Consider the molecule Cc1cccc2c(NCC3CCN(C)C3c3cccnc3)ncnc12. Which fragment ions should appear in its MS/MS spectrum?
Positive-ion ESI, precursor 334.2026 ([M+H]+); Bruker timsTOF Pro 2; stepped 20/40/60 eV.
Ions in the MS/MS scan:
strong (>30%): 334.205 [C20H24N5+] 172.088 [C10H10N3+] 173.106 [C11H13N2+]
medium (5-30%): 145.077 [C9H9N2+] 157.065 [C9H7N3+] 130.066 [C9H8N+] 120.082 [C8H10N+]
